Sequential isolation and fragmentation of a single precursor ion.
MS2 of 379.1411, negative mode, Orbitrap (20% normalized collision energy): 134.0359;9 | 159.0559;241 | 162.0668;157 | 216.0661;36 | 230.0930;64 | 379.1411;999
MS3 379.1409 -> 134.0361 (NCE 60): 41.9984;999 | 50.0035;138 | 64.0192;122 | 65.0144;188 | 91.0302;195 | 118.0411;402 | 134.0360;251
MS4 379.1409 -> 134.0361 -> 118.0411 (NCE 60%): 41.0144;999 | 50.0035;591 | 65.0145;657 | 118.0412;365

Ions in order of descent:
C20H19N4O4- -(C14H15NO3)-> C6H4N3O- -(O)-> C6H4N3-
{"adduct": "[M-H]-", "formula": "C20H20N4O4", "smiles": "N1(C(=O)C2CC(=O)N(c3ccccc3OC)C2)CCC(=O)Nc2ccncc21"}
